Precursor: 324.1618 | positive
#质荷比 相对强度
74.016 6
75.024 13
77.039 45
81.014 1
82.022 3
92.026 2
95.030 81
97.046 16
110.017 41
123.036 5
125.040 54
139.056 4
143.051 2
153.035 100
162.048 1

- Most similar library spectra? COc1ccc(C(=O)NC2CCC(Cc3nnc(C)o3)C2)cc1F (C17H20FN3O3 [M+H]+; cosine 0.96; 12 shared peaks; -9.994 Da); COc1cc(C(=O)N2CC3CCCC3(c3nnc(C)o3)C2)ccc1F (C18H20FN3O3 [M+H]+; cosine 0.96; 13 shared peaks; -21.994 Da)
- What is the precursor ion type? [M+H]+
- Which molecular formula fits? C17H22FNO4
- Identify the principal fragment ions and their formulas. 153.035 C8H6FO2+, 125.040 C7H6FO+, 110.017 C6H3FO+, 97.046 C6H6F+, 95.030 C6H4F+, 82.022 C5H3F+
- Compound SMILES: COc1ccc(C(=O)N2CC(C)OC3(CCOCC3)C2)cc1F
- Instrument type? Bruker timsTOF Pro 2
- Collision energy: 60 eV
- Collision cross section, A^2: 177.4
